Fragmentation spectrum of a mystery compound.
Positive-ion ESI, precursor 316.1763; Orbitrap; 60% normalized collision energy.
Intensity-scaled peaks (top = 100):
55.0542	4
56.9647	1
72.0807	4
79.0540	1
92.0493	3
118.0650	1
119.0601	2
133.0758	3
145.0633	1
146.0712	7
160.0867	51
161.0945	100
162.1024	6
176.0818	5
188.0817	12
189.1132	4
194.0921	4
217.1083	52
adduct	[M+H]+
precursor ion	C16H22N5O2+
fragments	217.1083 C11H13N4O+, 188.0817 C10H10N3O+, 176.0818 C9H10N3O+, 162.1024 C9H12N3+, 161.0945 C9H11N3+, 160.0867 C9H10N3+, 146.0712 C8H8N3+, 55.0542 C4H7+
formula	C16H21N5O2
smiles	Cc1cc(C(=O)N2CC(=O)NCC2(C)C)c2c(C)nn(C)c2n1
